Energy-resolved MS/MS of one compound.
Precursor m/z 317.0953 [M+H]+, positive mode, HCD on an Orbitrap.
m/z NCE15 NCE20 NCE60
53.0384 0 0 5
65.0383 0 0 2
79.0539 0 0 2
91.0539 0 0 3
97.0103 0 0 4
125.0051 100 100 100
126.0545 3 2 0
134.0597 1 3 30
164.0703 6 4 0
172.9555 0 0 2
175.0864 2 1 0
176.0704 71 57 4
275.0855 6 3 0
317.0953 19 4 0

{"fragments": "176.0704 C10H10NO2+; 134.0597 C8H8NO+; 125.0051 C6H5OS+", "formula": "C16H16N2O3S", "smiles": "Cc1csc(C(=O)NCc2ccc(-c3c(C)noc3C)o2)c1"}
